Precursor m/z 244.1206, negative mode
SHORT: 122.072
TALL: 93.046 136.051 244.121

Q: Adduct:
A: [M-H]-
Q: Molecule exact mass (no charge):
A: 245.1277
Q: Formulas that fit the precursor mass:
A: C12H15N5O (+0.9 ppm), C10H20N3O2P (-5.9 ppm), C7H15F4N5 (+6.2 ppm), C11H19NO5 (+6.3 ppm), C11H20ClN3O (-6.6 ppm); 8 CHNOPSFCl formulas within 10 ppm
Q: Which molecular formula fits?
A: C12H15N5O
Q: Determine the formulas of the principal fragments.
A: 136.051 C6H6N3O-, 122.072 C6H8N3-, 93.046 C5H5N2-
Q: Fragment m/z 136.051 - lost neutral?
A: C6H8N2
Q: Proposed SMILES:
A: O=C(NCc1cnn(C)c1C)c1cncnc1C
Q: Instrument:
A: Bruker timsTOF Pro 2
Q: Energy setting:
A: 20 eV
Q: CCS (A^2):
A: 158.9
